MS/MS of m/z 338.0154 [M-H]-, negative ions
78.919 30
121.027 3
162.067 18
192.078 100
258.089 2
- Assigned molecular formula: C13H14BrN3O3
- Which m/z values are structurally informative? 78.919 = bromide
- Sum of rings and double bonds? 8
- Write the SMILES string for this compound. c1(NC(=O)c2ccc(Br)o2)cc(C2CCCOC2)[nH]n1
- MS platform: Bruker timsTOF Pro 2
- Energy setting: 40 eV
- CCS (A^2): 175.5
